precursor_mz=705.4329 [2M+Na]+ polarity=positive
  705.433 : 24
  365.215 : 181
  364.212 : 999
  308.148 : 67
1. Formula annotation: C19H27N5O
2. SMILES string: C1CCN(C(=O)c2cc(C3CC3)nn2C(C)(C)C)C1Cn1cccn1
3. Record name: 1-tert-butyl-3-cyclopropyl-5-{2-[(1H-pyrazol-1-yl)methyl]pyrrolidine-1-carbonyl}-1H-pyrazole
4. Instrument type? Bruker timsTOF Pro 2
5. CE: stepped 20/40/60 eV
6. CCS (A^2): 270.6
